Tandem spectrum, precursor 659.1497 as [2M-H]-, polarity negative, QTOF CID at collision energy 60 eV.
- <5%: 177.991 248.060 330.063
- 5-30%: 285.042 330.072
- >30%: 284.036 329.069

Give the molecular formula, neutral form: C17H15ClN2O3. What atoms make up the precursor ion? C34H29Cl2N4O6-.
